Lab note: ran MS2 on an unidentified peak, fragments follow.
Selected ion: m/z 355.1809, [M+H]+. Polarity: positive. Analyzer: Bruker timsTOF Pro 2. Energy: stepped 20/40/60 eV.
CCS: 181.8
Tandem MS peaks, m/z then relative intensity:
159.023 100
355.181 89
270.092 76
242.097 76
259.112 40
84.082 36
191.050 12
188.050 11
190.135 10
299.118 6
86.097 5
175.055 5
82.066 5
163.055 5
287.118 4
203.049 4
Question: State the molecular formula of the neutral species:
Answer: C16H26N4O3S
Question: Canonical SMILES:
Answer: n1[nH]c(C)c(S(=O)(=O)N2CCCC(C(=O)N3CCC3CC)C2)c1C
